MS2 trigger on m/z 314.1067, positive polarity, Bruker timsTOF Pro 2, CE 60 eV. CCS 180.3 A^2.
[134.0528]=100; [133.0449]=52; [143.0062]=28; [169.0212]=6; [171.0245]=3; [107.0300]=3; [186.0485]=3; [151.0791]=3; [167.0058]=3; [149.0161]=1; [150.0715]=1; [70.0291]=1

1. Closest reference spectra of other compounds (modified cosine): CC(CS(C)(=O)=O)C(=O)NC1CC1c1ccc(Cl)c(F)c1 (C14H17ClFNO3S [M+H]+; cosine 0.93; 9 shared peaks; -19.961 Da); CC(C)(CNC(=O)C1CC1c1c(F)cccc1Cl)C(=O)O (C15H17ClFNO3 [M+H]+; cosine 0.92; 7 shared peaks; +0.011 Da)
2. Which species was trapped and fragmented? [M+H]+
3. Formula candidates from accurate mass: C14H17ClFN3O2 (+0.3 ppm), C12H22ClFNO3P (-5.0 ppm), C15H12FN5O2 (+6.1 ppm), C10H13ClFN9 (+8.9 ppm); 43 CHNOPSFCl formulas within 10 ppm
4. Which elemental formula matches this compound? C14H17ClFN3O2
5. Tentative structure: CNC(=O)NCCC(=O)NC1CC1c1ccc(Cl)c(F)c1
6. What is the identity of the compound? N-[(1R,2S)-2-(4-chloro-3-fluorophenyl)cyclopropyl]-3-[(methylcarbamoyl)amino]propanamide
